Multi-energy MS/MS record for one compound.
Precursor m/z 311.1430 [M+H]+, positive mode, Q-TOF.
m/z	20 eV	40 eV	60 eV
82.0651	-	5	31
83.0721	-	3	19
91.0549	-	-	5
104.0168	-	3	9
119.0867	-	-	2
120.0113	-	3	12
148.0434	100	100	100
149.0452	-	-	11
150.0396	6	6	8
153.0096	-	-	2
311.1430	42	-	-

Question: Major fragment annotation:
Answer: 148.0434 C5H10NO2S+; 120.0113 C3H6NO2S+; 83.0721 C5H9N+; 82.0651 C5H8N+
Question: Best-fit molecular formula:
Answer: C15H22N2O3S
Question: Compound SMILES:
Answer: Cc1cccc(CCNC(=O)CN2CCS(=O)(=O)CC2)c1
Question: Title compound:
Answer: 2-(1,1-dioxo-1lambda6-thiomorpholin-4-yl)-N-[2-(3-methylphenyl)ethyl]acetamide
